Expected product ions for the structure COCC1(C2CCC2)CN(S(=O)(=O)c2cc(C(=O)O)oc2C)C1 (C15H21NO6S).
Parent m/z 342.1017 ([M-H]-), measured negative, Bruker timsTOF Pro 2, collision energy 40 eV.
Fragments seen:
298.114=100[C14H20NO4S-] 270.080=8[C12H16NO4S-] 218.085=8[C9H16NO3S-] 172.007=3[C6H6NO3S-] 144.996=18[C5H5O3S-] 143.988=24[C5H4O3S-] 108.046=2 100.970=7 81.035=10[C5H5O-] 80.027=21[C5H4O-] 77.966=28[NO2S-] 66.035=3 65.004=8[C4HO-]
Collision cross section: 181.5
